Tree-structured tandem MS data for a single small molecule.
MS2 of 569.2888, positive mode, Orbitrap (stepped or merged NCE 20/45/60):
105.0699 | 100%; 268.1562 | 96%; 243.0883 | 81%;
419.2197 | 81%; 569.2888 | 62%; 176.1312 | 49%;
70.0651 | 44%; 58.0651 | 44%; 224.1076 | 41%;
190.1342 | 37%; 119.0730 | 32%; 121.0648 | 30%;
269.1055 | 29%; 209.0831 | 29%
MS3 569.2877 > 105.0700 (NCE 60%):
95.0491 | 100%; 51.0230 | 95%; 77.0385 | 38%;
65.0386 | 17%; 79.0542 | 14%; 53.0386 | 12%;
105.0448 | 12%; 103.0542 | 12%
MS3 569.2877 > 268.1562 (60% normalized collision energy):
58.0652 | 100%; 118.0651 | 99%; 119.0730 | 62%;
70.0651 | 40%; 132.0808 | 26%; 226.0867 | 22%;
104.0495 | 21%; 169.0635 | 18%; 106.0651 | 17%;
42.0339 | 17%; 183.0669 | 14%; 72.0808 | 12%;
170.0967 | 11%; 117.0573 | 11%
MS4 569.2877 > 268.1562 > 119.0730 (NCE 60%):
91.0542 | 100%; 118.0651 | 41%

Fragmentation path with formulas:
C32H37N6O4+ -(C24H28N6O4)-> C8H9+
C32H37N6O4+ -(C17H19NO4)-> C15H18N5+ -(C7H9N4)-> C8H9N+
1. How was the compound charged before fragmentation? [M+H]+
2. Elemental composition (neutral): C32H36N6O4
3. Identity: WH-4-023
4. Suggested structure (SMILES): COc1ccc(N(C(=O)Oc2c(C)cccc2C)c2ccnc(Nc3ccc(N4CCN(C)CC4)cc3)n2)c(OC)c1
